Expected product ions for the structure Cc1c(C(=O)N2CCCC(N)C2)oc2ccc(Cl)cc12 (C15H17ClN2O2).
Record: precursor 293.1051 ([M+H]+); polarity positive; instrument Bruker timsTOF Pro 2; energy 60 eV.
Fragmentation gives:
major, above 30% of base peak | 193.006; 137.016; 102.047; 101.039
moderate, 5-30% | 165.011; 149.016; 114.048; 75.024
